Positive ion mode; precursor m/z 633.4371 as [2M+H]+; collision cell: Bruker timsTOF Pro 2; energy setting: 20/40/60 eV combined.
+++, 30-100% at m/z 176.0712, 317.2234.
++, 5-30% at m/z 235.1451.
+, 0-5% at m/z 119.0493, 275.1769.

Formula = C19H28N2O2
Fragments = 317.2234 C19H29N2O2+, 235.1451 C13H19N2O2+, 176.0712 C10H10NO2+
Smiles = CC(=O)NCc1cccc(C(=O)N(C(C)C)C2CC(C)(C)C2)c1
